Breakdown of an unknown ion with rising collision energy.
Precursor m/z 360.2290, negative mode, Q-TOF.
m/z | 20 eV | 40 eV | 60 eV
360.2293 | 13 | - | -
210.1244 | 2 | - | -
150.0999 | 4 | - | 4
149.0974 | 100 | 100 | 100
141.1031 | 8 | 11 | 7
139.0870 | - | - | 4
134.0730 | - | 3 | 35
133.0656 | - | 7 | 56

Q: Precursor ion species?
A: [M-H]-
Q: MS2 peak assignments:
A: 149.0974 C10H13O-, 141.1031 C7H13N2O-, 134.0730 C7H8N3-, 133.0656 C9H9O-
Q: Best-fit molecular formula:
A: C20H31N3O3
Q: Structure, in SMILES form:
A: CC(=O)NC1CCCN(C(=O)NCCOc2cccc(C(C)(C)C)c2)C1
